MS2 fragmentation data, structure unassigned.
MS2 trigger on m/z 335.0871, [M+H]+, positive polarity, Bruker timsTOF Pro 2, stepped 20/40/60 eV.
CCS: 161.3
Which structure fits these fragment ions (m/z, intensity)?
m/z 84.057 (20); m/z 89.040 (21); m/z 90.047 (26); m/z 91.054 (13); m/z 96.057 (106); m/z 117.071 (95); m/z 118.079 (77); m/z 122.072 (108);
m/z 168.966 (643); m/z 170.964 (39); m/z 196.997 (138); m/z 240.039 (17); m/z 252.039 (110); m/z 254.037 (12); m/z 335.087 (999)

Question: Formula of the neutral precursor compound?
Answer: C15H19BrN4
Question: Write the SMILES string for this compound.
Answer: CC(Cc1ccc(Br)cc1)NC1CCc2ncnn2C1
